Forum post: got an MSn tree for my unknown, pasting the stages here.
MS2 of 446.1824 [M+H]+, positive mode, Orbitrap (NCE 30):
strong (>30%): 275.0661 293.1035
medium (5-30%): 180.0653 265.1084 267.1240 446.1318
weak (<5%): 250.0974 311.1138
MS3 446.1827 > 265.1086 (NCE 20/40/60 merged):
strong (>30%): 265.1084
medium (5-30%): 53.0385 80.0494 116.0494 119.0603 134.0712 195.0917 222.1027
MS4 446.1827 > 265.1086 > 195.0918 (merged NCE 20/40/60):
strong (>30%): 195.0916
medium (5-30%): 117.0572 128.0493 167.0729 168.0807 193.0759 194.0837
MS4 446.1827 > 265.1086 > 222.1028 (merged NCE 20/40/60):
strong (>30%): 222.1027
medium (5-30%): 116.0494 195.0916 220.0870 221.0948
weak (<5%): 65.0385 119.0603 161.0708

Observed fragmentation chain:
C24H24N5O4+ -(C9H11NO3)-> C15H13N4O+ -(CHNO)-> C14H12N3+
FORMULA	C24H23N5O4
SMILES	COc1cc(NC(=O)N2CCc3c(nc4cc(-c5ccccc5)[nH]n4c3=O)C2)cc(OC)c1
